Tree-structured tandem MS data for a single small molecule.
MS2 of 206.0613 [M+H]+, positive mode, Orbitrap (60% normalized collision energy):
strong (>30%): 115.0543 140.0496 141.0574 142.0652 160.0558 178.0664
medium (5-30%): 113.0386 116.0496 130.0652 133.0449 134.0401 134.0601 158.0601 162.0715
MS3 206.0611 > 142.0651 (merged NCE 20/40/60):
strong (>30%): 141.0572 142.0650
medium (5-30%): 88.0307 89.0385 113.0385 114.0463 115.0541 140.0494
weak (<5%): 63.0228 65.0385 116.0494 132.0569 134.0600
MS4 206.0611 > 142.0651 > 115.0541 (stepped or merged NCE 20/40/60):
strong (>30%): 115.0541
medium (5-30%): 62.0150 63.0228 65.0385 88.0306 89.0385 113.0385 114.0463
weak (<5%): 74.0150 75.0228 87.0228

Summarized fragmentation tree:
C11H9FNO2+ -(CHFO2)-> C10H8N+ -(CHN)-> C9H7+
FORMULA: C11H8FNO2
SMILES: Cc1cc(F)c2ncc(C(=O)O)cc2c1
